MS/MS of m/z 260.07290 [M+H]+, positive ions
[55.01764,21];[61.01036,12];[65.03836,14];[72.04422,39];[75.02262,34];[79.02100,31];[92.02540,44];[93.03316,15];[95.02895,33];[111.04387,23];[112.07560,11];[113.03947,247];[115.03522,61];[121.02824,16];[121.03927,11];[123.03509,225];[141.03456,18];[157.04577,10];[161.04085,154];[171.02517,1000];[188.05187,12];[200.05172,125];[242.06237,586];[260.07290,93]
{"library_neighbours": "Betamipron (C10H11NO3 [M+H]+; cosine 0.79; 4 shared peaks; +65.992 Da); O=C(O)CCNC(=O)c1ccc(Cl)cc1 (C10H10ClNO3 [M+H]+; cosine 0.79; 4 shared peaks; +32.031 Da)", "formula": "C11H11F2NO4", "fragments": "242.06237 C11H10F2NO3+; 200.05172 C9H8F2NO2+; 171.02517 C8H5F2O2+; 115.03522 C6H5F2+; 95.02895 C6H4F+; 92.02540 C6H4O+; 75.02262 C6H3+; 72.04422 C3H6NO+", "smiles": "O=C(O)CCNC(=O)c1cccc(OC(F)F)c1", "instrument": "Orbitrap ID-X", "collision_energy": "merged NCE 15/20/60"}
